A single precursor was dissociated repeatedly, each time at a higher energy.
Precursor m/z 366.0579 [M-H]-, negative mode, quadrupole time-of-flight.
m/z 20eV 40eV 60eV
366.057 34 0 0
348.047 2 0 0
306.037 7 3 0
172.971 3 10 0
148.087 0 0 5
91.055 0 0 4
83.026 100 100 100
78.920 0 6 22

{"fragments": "172.971 C5H6BrN2-, 83.026 C3H3N2O-, 78.920 Br-", "formula": "C14H18BrN5O2", "smiles": "CCc1n[nH]c(C(=O)NC(C)(c2noc(C)n2)C2CC2)c1Br", "name": "4-bromo-N-[1-cyclopropyl-1-(5-methyl-1,2,4-oxadiazol-3-yl)ethyl]-3-ethyl-1H-pyrazole-5-carboxamide"}
